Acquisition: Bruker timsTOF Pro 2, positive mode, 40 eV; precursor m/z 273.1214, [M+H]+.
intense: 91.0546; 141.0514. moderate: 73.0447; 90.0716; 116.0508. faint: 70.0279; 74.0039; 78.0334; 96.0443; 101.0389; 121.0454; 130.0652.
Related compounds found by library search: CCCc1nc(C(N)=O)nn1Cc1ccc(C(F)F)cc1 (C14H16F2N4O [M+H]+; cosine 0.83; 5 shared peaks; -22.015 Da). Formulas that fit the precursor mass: C9H21ClN2O5 (+0.8 ppm), C13H15F3N2O (+1.7 ppm), C10H16F4N2O2 (-2.5 ppm), C15H16N2O3 (-7.2 ppm); 25 CHNOPSFCl formulas within 10 ppm. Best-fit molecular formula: C13H15F3N2O. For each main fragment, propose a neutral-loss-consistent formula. 141.0514 C8H7F2+, 116.0508 C5H7FNO+, 91.0546 C7H7+, 90.0716 C4H9FN+, 73.0447 C4H6F+. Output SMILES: N1(C(=O)NC(c2ccccc2)C(F)F)CC(CF)C1.
